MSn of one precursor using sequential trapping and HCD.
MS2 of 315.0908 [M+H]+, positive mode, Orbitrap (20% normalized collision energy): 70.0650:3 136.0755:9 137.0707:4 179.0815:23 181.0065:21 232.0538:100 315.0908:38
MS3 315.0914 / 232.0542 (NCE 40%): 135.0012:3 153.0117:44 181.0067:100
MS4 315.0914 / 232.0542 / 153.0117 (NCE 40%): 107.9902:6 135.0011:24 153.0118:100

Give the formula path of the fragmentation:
C15H15N4O2S+, minus C4H5NO gives C11H10N3OS+
Give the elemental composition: C15H14N4O2S
Assigned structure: Cc1cc(C2CCCN2C(=O)c2nc3cccnc3s2)no1
